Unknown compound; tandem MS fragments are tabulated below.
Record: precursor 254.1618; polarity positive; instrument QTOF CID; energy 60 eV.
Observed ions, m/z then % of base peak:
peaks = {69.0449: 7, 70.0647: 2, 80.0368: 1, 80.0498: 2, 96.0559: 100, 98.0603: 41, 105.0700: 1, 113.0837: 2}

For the [M+H]+ case the neutral comes to 254.1618 - 1.0073 = 253.1545 Da.
We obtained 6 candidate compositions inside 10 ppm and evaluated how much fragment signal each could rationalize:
C8H20FN5O3 -2.0 ppm, 3%
C11H19N5O2 +2.6 ppm, 100%
C9H24N3O3P -4.0 ppm, 3%
C6H20ClN9 +5.9 ppm, 1%
On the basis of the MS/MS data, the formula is C11H19N5O2 (+2.6 ppm; 5 rings and double bonds).
Top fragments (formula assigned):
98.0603 C5H8NO+, loss of C6H12N4O
96.0559 C4H6N3+, loss of C7H14N2O2
69.0449 C3H5N2+, loss of C8H15N3O2
Candidate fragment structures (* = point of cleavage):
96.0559 *Cc1cnn(C)n1
Identified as COCC1(C(N)=O)CCCN1Cc1cnn(C)n1 (molecular formula C11H19N5O2).
